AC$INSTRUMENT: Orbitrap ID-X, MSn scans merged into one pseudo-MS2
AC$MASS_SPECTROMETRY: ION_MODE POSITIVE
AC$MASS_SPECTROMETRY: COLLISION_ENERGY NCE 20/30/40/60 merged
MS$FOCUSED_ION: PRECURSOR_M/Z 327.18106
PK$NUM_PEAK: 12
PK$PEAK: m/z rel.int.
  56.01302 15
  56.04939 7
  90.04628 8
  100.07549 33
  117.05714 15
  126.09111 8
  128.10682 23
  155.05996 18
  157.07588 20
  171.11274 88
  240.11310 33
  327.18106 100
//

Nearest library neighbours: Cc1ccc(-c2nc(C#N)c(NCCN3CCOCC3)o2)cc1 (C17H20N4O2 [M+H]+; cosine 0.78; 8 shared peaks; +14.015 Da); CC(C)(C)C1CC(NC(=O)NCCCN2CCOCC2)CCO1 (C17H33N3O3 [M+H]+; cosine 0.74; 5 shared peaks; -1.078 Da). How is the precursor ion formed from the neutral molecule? [M+H]+. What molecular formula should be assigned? C18H22N4O2. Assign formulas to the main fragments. 240.11310 C14H14N3O+; 128.10682 C7H14NO+; 100.07549 C5H10NO+. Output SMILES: Cc1ccc(-c2nc(C#N)c(NCCCN3CCOCC3)o2)cc1. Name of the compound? 2-(4-methylphenyl)-5-{[3-(4-morpholinyl)propyl]amino}-1,3-oxazole-4-carbonitrile.
